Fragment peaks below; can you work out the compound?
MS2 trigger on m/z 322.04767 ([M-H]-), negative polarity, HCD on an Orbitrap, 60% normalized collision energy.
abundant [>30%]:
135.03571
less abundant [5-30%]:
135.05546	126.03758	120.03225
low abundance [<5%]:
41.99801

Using [M-H]-, the arithmetic 322.04767 + 1.0073 gives 323.0549 Da for M.
Formula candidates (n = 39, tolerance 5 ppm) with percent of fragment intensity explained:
C11H12F3N3O3S -0.6 ppm, 100%
C6H13ClF3N7OS +2.0 ppm, 100%
C14H11F2N3O2S +2.9 ppm, 100%
C14H14FN3OS2 -4.0 ppm, 100%
Candidates C14H14FN3OS2 and C11H12F3N3O3S share identical fragment coverage; final call C14H14FN3OS2 (-4.0 ppm, RDBE 9).
Reading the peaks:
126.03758 C6H8NS-, loss of C8H5FN2OS
41.99801 CNO-, loss of C13H13FN2S2; cyanate
Formula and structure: C14H14FN3OS2; Cc1sc(NC(=S)Nc2ccc(F)cc2)c(C(N)=O)c1C
